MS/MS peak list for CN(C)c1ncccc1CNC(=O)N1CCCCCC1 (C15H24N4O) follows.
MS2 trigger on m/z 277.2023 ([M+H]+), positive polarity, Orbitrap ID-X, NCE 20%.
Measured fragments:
100.1120 20; 123.0916 45; 126.0913 8; 135.0917 29; 178.0976 100; 277.2025 16
